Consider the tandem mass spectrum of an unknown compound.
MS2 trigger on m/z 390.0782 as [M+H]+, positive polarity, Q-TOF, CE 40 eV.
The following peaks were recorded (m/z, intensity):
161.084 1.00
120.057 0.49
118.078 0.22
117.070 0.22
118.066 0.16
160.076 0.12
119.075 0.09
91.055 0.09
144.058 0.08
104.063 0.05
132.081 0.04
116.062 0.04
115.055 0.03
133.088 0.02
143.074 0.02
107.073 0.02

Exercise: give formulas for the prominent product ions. 160.076 C10H10NO+; 119.075 C8H9N+; 118.066 C8H8N+; 104.063 C8H8+; 91.055 C7H7+. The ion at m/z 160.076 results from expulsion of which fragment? C9H8Cl2N2O. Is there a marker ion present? 91.055 = benzyl/tropylium. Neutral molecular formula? C19H17Cl2N3O2. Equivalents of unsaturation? 12. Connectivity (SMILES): O=C(COc1ccc(Cl)cc1Cl)NCc1ccc(Cn2cccn2)cc1. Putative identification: 2-(2,4-dichlorophenoxy)-N-({4-[(1H-pyrazol-1-yl)methyl]phenyl}methyl)acetamide.
